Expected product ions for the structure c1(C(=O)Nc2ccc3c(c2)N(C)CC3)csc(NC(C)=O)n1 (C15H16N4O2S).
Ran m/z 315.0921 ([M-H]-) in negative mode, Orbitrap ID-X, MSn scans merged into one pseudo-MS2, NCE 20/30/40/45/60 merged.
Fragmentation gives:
tall [>30%]	315.092 99.002 83.025 141.013 57.975 64.007
medium [5-30%]	107.025 40.019 41.014 273.081 41.998 58.030 65.014 97.994
short [<5%]	71.991 81.976
